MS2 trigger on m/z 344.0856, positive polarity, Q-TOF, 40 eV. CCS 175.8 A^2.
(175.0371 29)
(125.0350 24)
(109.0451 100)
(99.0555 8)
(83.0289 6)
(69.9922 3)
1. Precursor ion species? [M+H]+
2. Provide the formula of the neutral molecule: C14H12F3N3O4
3. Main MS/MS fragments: 175.0371 C8H6F3O+; 125.0350 C5H5N2O2+; 99.0555 C4H7N2O+
4. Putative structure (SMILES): Cc1cc(NC(=O)C(=O)NCc2ccccc2OC(F)(F)F)no1
5. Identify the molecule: N-(5-methyl-1,2-oxazol-3-yl)-N'-{[2-(trifluoromethoxy)phenyl]methyl}ethanediamide
